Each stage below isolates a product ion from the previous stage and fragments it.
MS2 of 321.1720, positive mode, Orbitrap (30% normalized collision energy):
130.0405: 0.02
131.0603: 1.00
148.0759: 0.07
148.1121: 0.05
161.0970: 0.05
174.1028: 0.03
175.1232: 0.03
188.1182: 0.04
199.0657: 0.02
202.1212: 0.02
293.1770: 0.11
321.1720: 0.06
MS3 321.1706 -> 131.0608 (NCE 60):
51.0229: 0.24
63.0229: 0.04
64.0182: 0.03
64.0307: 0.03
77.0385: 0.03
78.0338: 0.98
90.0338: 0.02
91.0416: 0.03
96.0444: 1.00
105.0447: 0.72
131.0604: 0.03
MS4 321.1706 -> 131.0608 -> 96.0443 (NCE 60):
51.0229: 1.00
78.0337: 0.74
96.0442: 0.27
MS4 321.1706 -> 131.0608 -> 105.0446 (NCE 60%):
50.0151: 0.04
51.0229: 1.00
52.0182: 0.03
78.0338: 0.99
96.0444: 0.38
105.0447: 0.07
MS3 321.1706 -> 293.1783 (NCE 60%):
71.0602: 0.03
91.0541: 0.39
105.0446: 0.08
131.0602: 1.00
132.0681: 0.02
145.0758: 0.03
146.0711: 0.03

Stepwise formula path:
C19H21N4O+ -(C11H14N2O)-> C8H7N2+ -(C2H2)-> C6H5N2+
C19H21N4O+ -(CO)-> C18H21N4+
1. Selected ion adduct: [M+H]+
2. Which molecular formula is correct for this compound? C19H20N4O
3. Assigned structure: c12ccccn1cc(CN1CCN(Cc3ccccc3)C(=O)C1)n2
